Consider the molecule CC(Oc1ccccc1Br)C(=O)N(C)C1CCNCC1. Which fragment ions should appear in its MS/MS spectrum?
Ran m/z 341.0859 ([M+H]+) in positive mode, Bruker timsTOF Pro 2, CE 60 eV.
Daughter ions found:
strong (>30%): 84.0817 [C5H10N+] 91.0552 [C7H7+] 120.0581 [C8H8O+] 154.9494 [C6H4Br+]
medium (5-30%): 68.0510 [C4H6N+] 82.0664 [C5H8N+] 92.0632 [C7H8+] 98.0617 [C5H8NO+] 119.0503 [C8H7O+] 198.9765 [C8H8BrO+]
weak (<5%): 67.0554 [C5H7+] 74.0159 [C6H2+] 75.0242 [C6H3+] 85.0782 [C4H9N2+] 87.0687 [C4H9NO+] 88.0775 [C4H10NO+]
